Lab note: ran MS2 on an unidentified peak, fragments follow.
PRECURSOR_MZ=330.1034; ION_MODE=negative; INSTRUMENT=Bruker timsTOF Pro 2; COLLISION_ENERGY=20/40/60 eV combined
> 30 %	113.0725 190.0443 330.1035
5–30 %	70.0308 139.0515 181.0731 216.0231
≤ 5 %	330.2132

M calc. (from [M-H]-): 330.1034 + 1.0073 = 331.1107 Da
58 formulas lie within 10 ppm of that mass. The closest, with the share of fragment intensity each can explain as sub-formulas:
C15H17N5O2S +1.1 ppm, 100%
C10H12F3N9O -3.1 ppm, 100%
C12H15F2N5O4 +4.4 ppm, 100%
While C15H17N5O2S and C10H12F3N9O explain an equal share of the peaks, the assignment goes to C15H17N5O2S (+1.1 ppm, RDBE 10).
Product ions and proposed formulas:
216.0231 C10H6N3OS-, loss of C5H10N2O
190.0443 C9H8N3S-, loss of C6H8N2O2
139.0515 C6H7N2O2-, loss of C9H9N3S
113.0725 C5H9N2O-, loss of C10H7N3OS
70.0308 C3H4NO-, loss of C12H12N4OS
The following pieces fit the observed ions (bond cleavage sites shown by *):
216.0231 *C(=O)Nc1nnc(Cc2ccccc2)s1
190.0443 *Nc1nnc(Cc2ccccc2)s1
139.0515 *C(=O)N1CCC(C(N)=O)C1
113.0725 *N1CCC(C(N)=O)C1
Result: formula C15H17N5O2S, SMILES N(C(=O)N1CCC(C(N)=O)C1)c1nnc(Cc2ccccc2)s1
Positional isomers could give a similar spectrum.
